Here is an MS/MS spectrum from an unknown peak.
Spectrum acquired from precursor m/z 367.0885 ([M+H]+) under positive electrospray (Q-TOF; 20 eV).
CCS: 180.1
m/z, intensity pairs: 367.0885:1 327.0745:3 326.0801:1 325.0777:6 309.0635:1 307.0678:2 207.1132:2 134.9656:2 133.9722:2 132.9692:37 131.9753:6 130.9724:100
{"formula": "C17H19ClN2O3S", "smiles": "O(CC(=O)N(CC)Cc1ccc(Cl)s1)c1ccccc1NC(C)=O"}
